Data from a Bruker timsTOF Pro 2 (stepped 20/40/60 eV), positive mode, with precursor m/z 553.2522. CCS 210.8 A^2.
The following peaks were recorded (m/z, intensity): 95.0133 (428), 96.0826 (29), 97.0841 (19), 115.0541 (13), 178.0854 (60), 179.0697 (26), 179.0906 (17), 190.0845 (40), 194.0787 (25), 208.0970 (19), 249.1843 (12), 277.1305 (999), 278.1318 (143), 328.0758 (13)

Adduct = [2M+H]+
Formula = C13H16N4O3
Smiles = n1(CC2(O)CCCN(C(=O)c3ccoc3)C2)ccnn1
